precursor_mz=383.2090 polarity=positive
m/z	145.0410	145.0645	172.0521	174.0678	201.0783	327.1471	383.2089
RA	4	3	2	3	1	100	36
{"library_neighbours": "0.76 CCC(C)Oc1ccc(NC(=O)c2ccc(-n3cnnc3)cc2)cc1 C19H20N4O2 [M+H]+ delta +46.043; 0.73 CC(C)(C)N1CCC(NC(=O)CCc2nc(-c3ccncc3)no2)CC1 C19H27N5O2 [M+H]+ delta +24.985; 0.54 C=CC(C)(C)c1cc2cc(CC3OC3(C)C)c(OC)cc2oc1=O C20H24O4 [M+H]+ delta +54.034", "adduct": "[M+H]+", "formula": "C21H26N4O3", "smiles": "CC(C)(C)OC(=O)C12CCCC1CN(C(=O)c1ccc(-n3cnnc3)cc1)C2", "instrument": "Bruker timsTOF Pro 2", "collision_energy": "20/40/60 eV combined", "ccs": "209.3"}
